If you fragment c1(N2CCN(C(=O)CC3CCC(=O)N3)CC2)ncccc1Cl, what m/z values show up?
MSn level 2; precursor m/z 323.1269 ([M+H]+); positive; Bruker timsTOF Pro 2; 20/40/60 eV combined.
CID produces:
84.0450 24 C4H6NO+
111.9953 5 C5H3ClN+
119.0611 5 C7H7N2+
128.0265 4
129.0215 4 C5H6ClN2+
155.0374 100 C7H8ClN2+
197.0484 4
198.0800 49 C9H13ClN3+
240.0902 23 C11H15ClN3O+
306.1009 4 C15H17ClN3O2+
323.1276 97 C15H20ClN4O2+
